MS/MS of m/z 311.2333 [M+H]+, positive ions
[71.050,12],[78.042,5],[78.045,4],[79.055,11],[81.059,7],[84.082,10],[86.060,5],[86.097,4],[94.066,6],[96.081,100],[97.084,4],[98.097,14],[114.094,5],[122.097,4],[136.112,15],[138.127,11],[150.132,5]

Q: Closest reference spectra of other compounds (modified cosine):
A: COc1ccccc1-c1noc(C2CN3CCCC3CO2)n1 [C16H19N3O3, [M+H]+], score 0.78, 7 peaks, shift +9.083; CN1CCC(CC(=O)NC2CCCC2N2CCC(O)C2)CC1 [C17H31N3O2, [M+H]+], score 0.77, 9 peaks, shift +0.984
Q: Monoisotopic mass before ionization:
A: 310.2256
Q: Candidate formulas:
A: C10H30N8OS (-1.0 ppm), C17H30N2O3 (+1.2 ppm), C12H31ClN6O (+4.0 ppm), C15H27FN6 (-6.8 ppm), C15H29F3N2O (+9.1 ppm); 12 CHNOPSFCl formulas within 10 ppm
Q: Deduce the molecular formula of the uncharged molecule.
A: C17H30N2O3
Q: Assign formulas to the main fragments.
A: 136.112 C9H14N+; 98.097 C6H12N+; 96.081 C6H10N+; 79.055 C6H7+; 71.050 C4H7O+
Q: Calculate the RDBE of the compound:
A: 4
Q: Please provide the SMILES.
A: O=C(CC1CCCO1)N1CCC(O)(CN2CCCCC2)CC1
Q: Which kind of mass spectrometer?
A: Bruker timsTOF Pro 2
Q: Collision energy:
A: 60 eV
Q: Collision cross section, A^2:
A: 169.9
